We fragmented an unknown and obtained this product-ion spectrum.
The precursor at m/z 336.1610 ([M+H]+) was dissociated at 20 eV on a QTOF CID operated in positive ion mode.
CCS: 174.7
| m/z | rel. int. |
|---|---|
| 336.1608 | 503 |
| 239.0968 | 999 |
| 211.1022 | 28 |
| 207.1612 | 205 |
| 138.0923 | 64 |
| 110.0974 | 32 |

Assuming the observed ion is [M+H]+, M is 336.1610 - 1.0073 = 335.1537 Da.
Taking C14H21N7OS from the 41 candidates at 10 ppm (+2.7 ppm error, RDBE 8).
Sub-formulas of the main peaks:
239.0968 C10H15N4OS+, loss of C4H7N3
207.1612 C11H19N4+, loss of C3H3N3OS
138.0923 C8H12NO+, loss of C6H10N6S
110.0974 C7H12N+, loss of C7H10N6OS
Candidate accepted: C1CCCC(Cn2nc(C)nc2C)N1CC(=O)Nc1nncs1, C14H21N7OS.
